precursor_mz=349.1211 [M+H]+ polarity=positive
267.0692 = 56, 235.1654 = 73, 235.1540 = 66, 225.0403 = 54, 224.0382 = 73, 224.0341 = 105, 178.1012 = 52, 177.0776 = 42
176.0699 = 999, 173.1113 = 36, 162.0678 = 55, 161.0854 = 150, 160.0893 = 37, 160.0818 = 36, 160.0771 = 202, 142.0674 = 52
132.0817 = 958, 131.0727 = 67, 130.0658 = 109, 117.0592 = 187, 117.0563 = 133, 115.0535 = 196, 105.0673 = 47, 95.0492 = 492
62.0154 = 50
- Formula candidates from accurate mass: C17H20N2O4S (-1.6 ppm), C9H19ClF2N6O4 (+4.0 ppm), C12H17F5N2O4 (+8.5 ppm); 94 CHNOPSFCl formulas within 10 ppm
- Which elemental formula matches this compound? C17H20N2O4S
- Name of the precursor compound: N,3,3-trimethyl-N-[(2-methylfuran-3-yl)methyl]-2-oxo-2,3-dihydro-1H-indole-5-sulfonamide
- Tentative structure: O=C1Nc2ccc(S(=O)(=O)N(C)Cc3ccoc3C)cc2C1(C)C
- Which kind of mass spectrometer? Bruker timsTOF Pro 2
- Energy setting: 40 eV
- CCS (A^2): 181.2
